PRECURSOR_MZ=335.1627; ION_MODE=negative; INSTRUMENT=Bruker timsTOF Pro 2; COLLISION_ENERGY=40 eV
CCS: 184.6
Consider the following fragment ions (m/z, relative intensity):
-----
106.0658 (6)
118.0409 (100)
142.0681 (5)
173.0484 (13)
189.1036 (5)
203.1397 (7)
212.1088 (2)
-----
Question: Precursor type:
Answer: [M-H]-
Question: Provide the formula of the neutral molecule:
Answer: C18H20N6O
Question: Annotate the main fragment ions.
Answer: 189.1036 C11H13N2O-; 173.0484 C8H5N4O-; 142.0681 C10H8N-; 118.0409 C6H4N3-; 106.0658 C7H8N-
Question: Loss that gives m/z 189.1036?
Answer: C7H6N4
Question: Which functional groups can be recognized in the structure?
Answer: aniline nitrogen, urea, benzene ring, pyridine, pyrrolidine
Question: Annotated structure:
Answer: O=C(NCc1nnc2ccccn12)NC1CCN(c2ccccc2)C1
